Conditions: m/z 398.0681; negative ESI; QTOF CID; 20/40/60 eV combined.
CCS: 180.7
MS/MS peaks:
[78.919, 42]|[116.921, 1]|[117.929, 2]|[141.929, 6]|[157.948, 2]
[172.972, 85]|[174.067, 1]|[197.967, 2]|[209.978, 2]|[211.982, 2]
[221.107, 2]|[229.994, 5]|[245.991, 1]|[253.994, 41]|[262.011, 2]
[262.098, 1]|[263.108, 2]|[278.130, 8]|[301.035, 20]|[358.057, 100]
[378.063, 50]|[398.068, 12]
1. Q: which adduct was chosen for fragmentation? [M-H]-
2. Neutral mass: 399.0758
3. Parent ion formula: C17H19BrF2N3O-
4. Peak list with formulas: 378.063 C17H18BrFN3O-; 358.057 C17H17BrN3O-; 278.130 C17H16N3O-; 253.994 C9H9BrN3O-; 229.994 C7H9BrN3O-; 172.972 C5H6BrN2-; 141.929 C4HBrN-; 78.919 Br-
5. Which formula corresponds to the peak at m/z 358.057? C17H17BrN3O-
6. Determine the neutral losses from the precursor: FH (hydrogen fluoride) to 378.063
7. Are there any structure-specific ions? 78.919 = bromide
8. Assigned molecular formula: C17H20BrF2N3O
9. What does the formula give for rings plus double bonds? 8
10. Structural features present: amide; benzene ring; pyrazole; aryl bromide
11. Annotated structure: CCc1n[nH]c(C(=O)N(C)C(CCc2ccccc2)C(F)F)c1Br
